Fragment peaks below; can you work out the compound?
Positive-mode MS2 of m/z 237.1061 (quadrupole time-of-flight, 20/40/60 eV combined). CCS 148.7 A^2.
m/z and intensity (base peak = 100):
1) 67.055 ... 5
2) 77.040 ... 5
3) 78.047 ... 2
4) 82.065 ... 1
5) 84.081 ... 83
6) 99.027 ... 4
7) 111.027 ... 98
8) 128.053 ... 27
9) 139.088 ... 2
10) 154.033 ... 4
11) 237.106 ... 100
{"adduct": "[M+H-CH3OH]+", "formula": "C13H20N2O2S", "smiles": "C(CNC(=O)NCC1(OC)CCC1)c1ccsc1"}
